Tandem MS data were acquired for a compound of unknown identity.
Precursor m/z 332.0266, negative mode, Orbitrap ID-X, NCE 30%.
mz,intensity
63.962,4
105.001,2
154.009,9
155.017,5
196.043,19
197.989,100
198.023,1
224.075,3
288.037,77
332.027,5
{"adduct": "[M-H]-", "neutral_mass": "333.0341", "neutral_losses": "CO2 (carbon dioxide) to 288.037", "formula": "C12H15NO6S2", "rdbe": "6", "name": "4-[(1,1-dioxo-1lambda6-thiomorpholin-4-yl)sulfonyl]-3-methylbenzoic acid", "smiles": "Cc1cc(C(=O)O)ccc1S(=O)(=O)N1CCS(=O)(=O)CC1"}
